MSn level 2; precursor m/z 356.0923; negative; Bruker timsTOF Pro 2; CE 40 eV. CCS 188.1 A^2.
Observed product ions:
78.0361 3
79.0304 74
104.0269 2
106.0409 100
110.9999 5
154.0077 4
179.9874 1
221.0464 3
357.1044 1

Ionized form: [M-H]-
Which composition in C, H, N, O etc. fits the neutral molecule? C17H16ClN5O2
What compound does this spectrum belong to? N-[1-(4-chlorobenzoyl)pyrrolidin-3-yl]-1-(cyanomethyl)-1H-pyrazole-5-carboxamide
What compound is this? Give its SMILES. N#CCn1nccc1C(=O)NC1CCN(C(=O)c2ccc(Cl)cc2)C1
